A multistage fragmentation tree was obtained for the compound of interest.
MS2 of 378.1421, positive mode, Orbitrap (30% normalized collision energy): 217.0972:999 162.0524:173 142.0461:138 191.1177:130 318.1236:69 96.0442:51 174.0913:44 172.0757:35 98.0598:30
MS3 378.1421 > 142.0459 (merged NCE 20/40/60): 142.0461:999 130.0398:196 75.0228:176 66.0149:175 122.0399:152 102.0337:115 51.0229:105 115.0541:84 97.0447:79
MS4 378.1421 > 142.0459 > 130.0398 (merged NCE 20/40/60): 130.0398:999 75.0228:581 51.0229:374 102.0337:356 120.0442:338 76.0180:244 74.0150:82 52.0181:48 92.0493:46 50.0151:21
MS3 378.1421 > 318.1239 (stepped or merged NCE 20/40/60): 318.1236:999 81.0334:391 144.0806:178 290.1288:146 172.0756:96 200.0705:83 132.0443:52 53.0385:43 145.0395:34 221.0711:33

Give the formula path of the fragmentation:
C19H19F3N3O2+ -(C12H13FN2O2)-> C7H6F2N+
C19H19F3N3O2+ -(F3H3)-> C19H16N3O2+
Which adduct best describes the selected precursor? [M+H]+
Give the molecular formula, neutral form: C19H18F3N3O2
SMILES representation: c1ccc(N2CC(CNC(=O)Nc3ccccc3C(F)(F)F)CC2=O)cc1
